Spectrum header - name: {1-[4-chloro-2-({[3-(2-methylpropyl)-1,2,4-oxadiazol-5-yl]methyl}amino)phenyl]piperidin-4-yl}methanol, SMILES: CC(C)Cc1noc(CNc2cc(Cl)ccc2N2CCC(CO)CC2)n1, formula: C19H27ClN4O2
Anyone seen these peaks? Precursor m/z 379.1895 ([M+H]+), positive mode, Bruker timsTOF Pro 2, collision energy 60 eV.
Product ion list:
>30%	237.0803 207.0692 179.0384 167.0379 165.0227 154.0301 153.0219
5-30%	219.0687 217.0529 205.0530 193.0535 169.0532 166.0307 156.0452 155.0377 152.0159
Collision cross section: 189.4
